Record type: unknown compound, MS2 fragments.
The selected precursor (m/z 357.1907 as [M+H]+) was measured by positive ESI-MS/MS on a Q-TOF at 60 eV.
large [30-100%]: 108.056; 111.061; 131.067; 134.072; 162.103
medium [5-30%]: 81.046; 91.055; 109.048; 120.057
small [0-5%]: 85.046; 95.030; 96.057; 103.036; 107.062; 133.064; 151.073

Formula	C17H23F3N4O
Name	rac-(1R,2R)-N-{[1-(pyridazin-3-yl)pyrrolidin-2-yl]methyl}-2-(trifluoromethyl)cyclohexane-1-carboxamide
Smiles	O=C(NCC1CCCN1c1cccnn1)C1CCCCC1C(F)(F)F
